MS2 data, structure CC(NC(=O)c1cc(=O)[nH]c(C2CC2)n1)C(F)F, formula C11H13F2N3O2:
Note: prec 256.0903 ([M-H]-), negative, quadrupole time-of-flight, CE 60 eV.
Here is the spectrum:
mz,Rel. Int.,Annotation
65.9992,31,
66.0345,100,
67.0301,6,C3H3N2-
91.0193,19,
91.0305,14,C5H3N2-
93.0081,9,C4HN2O-
93.0460,51,C5H5N2-
94.0170,8,C4H2N2O-
95.0253,17,C4H3N2O-
104.0382,8,C6H4N2-
109.0399,12,C5H5N2O-
119.0222,6,
121.0395,8,C6H5N2O-
132.0316,25,C7H4N2O-
133.0400,29,C7H5N2O-
135.0559,30,C7H7N2O-
149.0355,50,C7H5N2O2-
156.0591,11,
158.0392,7,
160.0511,97,C8H6N3O-
Ion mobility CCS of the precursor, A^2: 159.9
